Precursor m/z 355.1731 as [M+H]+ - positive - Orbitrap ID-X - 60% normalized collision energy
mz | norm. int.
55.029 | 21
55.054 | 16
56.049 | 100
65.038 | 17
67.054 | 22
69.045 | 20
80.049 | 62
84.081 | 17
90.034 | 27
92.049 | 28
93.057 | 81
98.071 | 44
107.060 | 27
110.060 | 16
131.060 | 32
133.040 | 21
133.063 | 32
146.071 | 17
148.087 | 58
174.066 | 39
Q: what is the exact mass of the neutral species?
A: 354.1665
Q: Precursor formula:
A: C15H19N10O+
Q: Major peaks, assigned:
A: 93.057 C6H7N+; 80.049 C5H6N+; 56.049 C3H6N+
Q: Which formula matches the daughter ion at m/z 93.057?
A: C6H7N+
Q: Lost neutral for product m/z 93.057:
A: C9H12N9O
Q: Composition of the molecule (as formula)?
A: C15H18N10O
Q: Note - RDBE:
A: 12
Q: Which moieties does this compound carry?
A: urea, benzene ring
Q: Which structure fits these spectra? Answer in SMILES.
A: Cc1nnnn1-c1cccc(NC(=O)NC2CCc3nnnn3CC2)c1
